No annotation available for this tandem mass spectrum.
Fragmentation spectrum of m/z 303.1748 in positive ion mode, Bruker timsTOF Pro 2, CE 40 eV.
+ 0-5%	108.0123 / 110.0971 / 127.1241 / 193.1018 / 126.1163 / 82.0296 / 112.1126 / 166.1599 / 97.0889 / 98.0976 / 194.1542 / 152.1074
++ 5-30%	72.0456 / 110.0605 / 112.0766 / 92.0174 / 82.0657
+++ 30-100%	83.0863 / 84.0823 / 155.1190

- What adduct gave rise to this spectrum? [M+H]+
- Molecule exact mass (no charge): 302.1664
- Formula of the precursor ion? C14H27N2O3S+
- For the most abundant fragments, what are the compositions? 84.0823 C5H10N+, 83.0863 C6H11+, 72.0456 C3H6NO+
- Indicative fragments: 84.0823 = tetrahydropyridinium (piperidine type)
- Molecular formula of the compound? C14H26N2O3S
- Ring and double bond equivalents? 3
- 2D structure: C=C(C)C(C)(C)C(=O)N1CCCC(S(=O)(=O)N(C)C)C1
